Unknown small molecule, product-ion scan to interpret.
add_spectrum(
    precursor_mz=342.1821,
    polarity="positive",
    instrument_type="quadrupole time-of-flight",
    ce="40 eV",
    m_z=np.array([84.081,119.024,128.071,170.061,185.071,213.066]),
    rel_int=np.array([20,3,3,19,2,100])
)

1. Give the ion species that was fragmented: [M+H]+
2. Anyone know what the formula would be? C19H23N3O3
3. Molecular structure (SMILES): CCOC1CCN(C(=O)Nc2cccc(Oc3ccccc3)n2)CC1
